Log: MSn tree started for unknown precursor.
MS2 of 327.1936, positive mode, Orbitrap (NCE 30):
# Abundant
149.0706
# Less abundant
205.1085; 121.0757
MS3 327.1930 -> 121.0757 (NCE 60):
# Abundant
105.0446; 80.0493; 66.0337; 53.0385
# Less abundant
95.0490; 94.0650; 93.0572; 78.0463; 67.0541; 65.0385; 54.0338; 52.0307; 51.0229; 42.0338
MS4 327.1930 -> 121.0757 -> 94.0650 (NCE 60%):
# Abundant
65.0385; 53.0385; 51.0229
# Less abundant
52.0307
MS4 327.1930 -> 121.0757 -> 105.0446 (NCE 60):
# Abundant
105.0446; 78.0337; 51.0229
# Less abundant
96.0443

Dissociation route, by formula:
C17H23N6O+ -(C10H14N4O)-> C7H9N2+ -(CHN)-> C6H8N+
C17H23N6O+ -(C10H14N4O)-> C7H9N2+ -(CH4)-> C6H5N2+
ADDUCT	[M+H]+
FORMULA	C17H22N6O
SMILES	C1CC1c1c(C(=O)N2CCCC(c3ccnc(N)n3)C2)cnn1C
